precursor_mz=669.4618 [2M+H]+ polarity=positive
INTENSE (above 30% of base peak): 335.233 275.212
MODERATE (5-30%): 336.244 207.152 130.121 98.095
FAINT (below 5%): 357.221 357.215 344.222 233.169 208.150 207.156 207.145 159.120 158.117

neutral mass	334.2256
formula	C19H30N2O3
fragments	335.233 C19H31N2O3+, 275.212 C17H27N2O+, 130.121 C7H16NO+
groups	ester; amide; methoxy; secondary amine; benzene ring
name	methyl 3,3-dimethyl-2-[({[2-methyl-6-(propan-2-yl)phenyl]carbamoyl}methyl)amino]butanoate
smiles	COC(=O)C(NCC(=O)Nc1c(C)cccc1C(C)C)C(C)(C)C
instrument	Bruker timsTOF Pro 2
collision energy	20/40/60 eV combined
